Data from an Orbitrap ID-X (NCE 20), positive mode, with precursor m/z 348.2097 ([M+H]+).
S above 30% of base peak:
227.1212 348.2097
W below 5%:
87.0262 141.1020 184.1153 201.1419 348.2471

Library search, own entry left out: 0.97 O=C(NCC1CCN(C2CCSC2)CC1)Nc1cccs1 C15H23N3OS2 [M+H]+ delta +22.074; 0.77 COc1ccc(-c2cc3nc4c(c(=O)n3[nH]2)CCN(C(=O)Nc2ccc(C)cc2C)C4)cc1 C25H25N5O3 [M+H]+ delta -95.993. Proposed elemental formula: C19H29N3OS. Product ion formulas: 227.1212 C11H19N2OS+. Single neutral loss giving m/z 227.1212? C8H11N. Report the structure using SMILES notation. C(=O)(NCC1CCN(C2CCSC2)CC1)Nc1ccc(C)c(C)c1.
